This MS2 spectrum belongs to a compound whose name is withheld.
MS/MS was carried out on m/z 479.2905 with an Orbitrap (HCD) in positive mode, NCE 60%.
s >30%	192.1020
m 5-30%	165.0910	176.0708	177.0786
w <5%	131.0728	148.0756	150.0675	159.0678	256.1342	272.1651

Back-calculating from [M+H]+, 479.2905 - 1.0073 yields a neutral mass of 478.2832 Da.
Within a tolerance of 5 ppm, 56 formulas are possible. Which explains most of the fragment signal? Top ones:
C29H38N2O4 +0.1 ppm, 100%
C22H38N8O2S -1.3 ppm, 100%
C24H39ClN6O2 +1.9 ppm, 100%
C26H39FN2O5 -2.3 ppm, 100%
Equal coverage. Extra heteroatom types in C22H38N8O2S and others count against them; C29H38N2O4 stands (+0.1 ppm, RDBE 12).
Reading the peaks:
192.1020 C11H14NO2+, loss of C18H25NO2
177.0786 C10H11NO2+, loss of C19H28NO2
176.0708 C10H10NO2+, loss of C19H29NO2
165.0910 C10H13O2+, loss of C19H26N2O2
148.0756 C9H10NO+, loss of C20H29NO3
These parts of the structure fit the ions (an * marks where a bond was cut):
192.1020 *C1NCCc2cc(OC)c(OC)cc21
Identified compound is Dehydroemetine; C29H38N2O4; CCC1=C(CC2NCCc3cc(OC)c(OC)cc32)CC2c3cc(OC)c(OC)cc3CCN2C1
Spatial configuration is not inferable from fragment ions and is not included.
